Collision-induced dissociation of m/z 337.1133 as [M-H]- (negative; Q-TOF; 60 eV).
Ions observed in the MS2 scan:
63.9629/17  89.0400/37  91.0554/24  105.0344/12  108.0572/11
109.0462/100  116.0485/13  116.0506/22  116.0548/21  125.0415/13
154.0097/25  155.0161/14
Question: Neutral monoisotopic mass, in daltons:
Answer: 338.1213
Question: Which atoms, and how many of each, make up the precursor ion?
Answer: C15H18FN4O2S-
Question: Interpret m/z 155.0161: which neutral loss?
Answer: C8H11FN4
Question: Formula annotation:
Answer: C15H19FN4O2S
Question: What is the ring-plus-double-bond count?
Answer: 8
Question: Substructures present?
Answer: sulfonamide; benzene ring; aryl fluoride
Question: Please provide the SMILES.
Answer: c1(S(=O)(=O)NCc2nnc(C3CCC3)n2C)c(C)cccc1F
